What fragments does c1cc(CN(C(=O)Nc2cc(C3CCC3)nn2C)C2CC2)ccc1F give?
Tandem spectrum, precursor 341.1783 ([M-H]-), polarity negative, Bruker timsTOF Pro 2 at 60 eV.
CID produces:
strong, above 30% of base peak: 95.0294 [C6H4F-], 107.0480, 122.0717 [C6H8N3-], 134.0403 [C8H5FN-]
medium, 5-30%: 109.0445 [C7H6F-], 133.0282 [C6H3N3O-], 148.0527 [C7H6N3O-], 150.0672 [C7H8N3O-], 150.1027 [C8H12N3-], 162.0726 [C10H9FN-], 162.1043
weak, below 5%: 107.0618 [C6H7N2-], 114.0341 [C8H4N-], 121.0652, 132.0574, 135.0784 [C7H9N3-]
